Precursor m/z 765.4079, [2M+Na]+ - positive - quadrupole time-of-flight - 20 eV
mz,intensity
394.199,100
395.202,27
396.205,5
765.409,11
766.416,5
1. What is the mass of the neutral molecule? 371.2097
2. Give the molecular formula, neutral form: C22H29NO4
3. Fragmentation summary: 394.199 C22H29NNaO4+
